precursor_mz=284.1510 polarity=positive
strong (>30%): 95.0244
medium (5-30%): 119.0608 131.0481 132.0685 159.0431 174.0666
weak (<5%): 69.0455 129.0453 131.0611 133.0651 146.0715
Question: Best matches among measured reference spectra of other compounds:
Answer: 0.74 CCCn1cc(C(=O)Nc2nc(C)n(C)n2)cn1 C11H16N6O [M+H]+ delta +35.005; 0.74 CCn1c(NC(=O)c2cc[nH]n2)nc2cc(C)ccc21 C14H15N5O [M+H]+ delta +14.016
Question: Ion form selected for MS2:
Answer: [M+H]+
Question: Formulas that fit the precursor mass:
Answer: C7H19ClFN9 (+0.4 ppm), C12H26FNOS2 (-0.9 ppm), C15H17N5O (+1.5 ppm); 17 CHNOPSFCl formulas within 10 ppm
Question: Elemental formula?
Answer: C15H17N5O
Question: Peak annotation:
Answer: 174.0666 C9H8N3O+; 159.0431 C8H5N3O+; 95.0244 C4H3N2O+
Question: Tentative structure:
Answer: CCCn1nccc1C(=O)Nc1nc2ccccc2n1C
Question: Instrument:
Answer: Bruker timsTOF Pro 2
Question: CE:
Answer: 60 eV
Question: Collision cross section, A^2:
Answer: 169.8
